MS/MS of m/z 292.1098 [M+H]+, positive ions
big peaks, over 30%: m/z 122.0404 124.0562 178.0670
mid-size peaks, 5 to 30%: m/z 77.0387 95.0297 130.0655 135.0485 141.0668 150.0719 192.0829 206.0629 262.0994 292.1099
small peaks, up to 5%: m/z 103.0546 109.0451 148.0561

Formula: C14H14FN3O3
Neutral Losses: CH2O (formaldehyde) to 262.0994
Smiles: O(C)Cc1noc(C2CC(=O)N(c3ccccc3F)C2)n1
Instrument: Bruker timsTOF Pro 2
Collision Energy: stepped 20/40/60 eV
Ccs: 164.1
